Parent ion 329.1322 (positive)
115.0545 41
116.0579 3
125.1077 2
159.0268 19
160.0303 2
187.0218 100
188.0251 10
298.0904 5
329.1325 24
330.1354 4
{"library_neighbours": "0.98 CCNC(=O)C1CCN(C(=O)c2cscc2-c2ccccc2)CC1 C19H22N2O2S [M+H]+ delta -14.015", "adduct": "[M+H]+", "candidate_formulas": "C18H20N2O2S (+1.1 ppm), C13H20F4N2OS (+5.1 ppm), C18H17FN2O3 (+7.9 ppm); 60 CHNOPSFCl formulas within 10 ppm", "formula": "C18H20N2O2S", "fragments": "298.0904 C17H16NO2S+, 187.0218 C11H7OS+, 159.0268 C10H7S+", "smiles": "CNC(=O)C1CCCN(C(=O)c2cscc2-c2ccccc2)C1", "instrument": "Bruker timsTOF Pro 2", "collision_energy": "stepped 20/40/60 eV", "ccs": "173.9"}
